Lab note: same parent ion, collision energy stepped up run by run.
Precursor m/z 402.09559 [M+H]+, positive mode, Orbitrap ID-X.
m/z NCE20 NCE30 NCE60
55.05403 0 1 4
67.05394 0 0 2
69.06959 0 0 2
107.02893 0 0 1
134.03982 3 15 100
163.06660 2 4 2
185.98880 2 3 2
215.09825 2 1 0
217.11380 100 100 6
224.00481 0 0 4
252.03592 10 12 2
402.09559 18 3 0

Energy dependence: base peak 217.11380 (C13H14FN2+) at low CE -> 134.03982 (C8H5FN+) at high CE.
Fragments: 252.03592 C11H11ClN3S+, 217.11380 C13H14FN2+, 134.03982 C8H5FN+
Formula: C19H17ClFN5S
Class: Benzylpiperidines
Smiles: N#Cc1cc(CN2CCC(Nc3ncnc4sc(Cl)cc34)CC2)ccc1F
